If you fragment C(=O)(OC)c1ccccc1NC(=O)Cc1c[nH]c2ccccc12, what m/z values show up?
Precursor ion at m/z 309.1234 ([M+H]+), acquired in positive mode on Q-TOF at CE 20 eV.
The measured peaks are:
major [>30%]	130.066
moderate [5-30%]	120.045; 152.071; 277.097
Ion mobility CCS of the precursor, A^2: 172.6
